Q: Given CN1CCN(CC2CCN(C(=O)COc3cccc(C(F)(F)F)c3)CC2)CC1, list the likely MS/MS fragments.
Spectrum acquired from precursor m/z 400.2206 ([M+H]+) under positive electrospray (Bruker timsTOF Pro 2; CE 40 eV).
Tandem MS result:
Intense (> 30 %): [98.0972 [C6H12N+], 272.1262 [C14H17F3NO+], 300.1217 [C15H17F3NO2+]]
Moderate (5–30 %): [113.1083 [C6H13N2+], 175.0377 [C8H6F3O+], 400.2220 [C20H29F3N3O2+]]
Faint (≤ 5 %): [101.1084 [C5H13N2+], 111.1049 [C7H13N+]]
